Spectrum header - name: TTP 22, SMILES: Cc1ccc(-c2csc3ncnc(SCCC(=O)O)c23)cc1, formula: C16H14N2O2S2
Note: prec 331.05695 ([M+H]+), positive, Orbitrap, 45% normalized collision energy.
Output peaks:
abundant at m/z 259.03629.
less abundant at m/z 55.01767, 225.04854, 232.02534, 257.02063, 331.05789.
low abundance at m/z 73.02817, 198.03737, 200.05298, 242.00977.
